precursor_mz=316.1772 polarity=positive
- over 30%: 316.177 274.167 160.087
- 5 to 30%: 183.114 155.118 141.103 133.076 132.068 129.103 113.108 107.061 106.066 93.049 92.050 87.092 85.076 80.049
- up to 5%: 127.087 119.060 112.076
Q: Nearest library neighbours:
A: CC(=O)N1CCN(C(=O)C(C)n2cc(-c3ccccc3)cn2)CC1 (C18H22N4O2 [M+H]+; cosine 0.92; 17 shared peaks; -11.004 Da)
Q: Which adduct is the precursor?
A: [M+H]+
Q: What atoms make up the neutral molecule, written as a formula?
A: C16H21N5O2
Q: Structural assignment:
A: C(=O)(C(C)n1cc(-n2cccc2)cn1)N1CCN(C(C)=O)CC1
Q: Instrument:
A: Bruker timsTOF Pro 2
Q: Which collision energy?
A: stepped 20/40/60 eV
Q: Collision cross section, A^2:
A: 171.6
